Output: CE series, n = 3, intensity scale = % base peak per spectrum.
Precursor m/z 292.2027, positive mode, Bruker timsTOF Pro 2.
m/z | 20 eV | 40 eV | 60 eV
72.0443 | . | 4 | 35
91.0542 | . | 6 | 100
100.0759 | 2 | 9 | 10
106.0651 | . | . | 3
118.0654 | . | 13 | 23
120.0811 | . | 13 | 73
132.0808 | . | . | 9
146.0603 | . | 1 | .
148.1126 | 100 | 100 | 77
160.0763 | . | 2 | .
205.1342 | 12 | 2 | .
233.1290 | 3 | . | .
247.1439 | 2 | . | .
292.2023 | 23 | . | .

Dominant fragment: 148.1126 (C10H14N+) at low energy, 91.0542 (C7H7+) at high energy.
Adduct	[M+H]+
Fragments	205.1342 C12H17N2O+, 148.1126 C10H14N+, 120.0811 C8H10N+, 118.0654 C8H8N+, 100.0759 C5H10NO+, 91.0542 C7H7+, 72.0443 C3H6NO+
Formula	C16H25N3O2
Smiles	CCN(C)C(C(=O)NCCC(=O)N(C)C)c1ccccc1
